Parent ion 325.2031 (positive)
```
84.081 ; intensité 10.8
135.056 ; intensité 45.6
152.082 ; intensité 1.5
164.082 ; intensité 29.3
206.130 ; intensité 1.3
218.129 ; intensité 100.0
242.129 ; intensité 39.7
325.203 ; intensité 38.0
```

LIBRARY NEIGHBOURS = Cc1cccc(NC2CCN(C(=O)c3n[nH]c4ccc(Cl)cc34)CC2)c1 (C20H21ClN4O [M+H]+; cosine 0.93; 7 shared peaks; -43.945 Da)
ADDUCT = [M+H]+
NEUTRAL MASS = 324.1950
FORMULA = C19H24N4O
RDBE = 10
SMILES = Cc1ccccc1NC1CCN(C(=O)c2cc(C3CC3)[nH]n2)CC1
NAME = 1-(5-cyclopropyl-1H-pyrazole-3-carbonyl)-N-(2-methylphenyl)piperidin-4-amine
INSTRUMENT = Bruker timsTOF Pro 2
COLLISION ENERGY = 20 eV
CCS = 183.9
